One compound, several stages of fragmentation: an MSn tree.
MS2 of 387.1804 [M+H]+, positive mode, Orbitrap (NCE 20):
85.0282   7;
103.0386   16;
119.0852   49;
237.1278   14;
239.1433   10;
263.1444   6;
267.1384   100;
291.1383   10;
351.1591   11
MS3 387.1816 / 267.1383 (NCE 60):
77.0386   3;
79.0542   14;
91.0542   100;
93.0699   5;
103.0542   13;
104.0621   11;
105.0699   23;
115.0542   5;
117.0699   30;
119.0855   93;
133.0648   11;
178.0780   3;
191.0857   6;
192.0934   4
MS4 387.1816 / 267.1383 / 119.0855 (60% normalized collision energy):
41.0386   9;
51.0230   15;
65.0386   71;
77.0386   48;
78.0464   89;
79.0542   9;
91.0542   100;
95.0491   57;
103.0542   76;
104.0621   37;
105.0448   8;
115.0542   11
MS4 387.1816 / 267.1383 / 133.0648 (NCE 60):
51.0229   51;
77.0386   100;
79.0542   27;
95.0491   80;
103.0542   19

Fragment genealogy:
C22H27O6+, minus C4H8O4 gives C18H19O2+, minus C9H8O2 gives C9H11+
C22H27O6+, minus C4H8O4 gives C18H19O2+, minus C9H10O gives C9H9O+
1. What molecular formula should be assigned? C22H26O6
2. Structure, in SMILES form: CCc1ccc(Cc2ccc3c(c2)C2(OC3)OC(CO)C(O)C(O)C2O)cc1
3. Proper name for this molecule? Tofogliflozin
